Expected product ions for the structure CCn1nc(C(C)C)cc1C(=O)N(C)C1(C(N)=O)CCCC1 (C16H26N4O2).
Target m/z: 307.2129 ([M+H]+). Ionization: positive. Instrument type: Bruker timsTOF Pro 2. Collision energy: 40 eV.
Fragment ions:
137.0717:100 165.1028:33 196.1452:12 168.1136:8 98.0970:6 150.1032:5 139.1236:4 97.0765:4 234.1609:3 307.2138:2
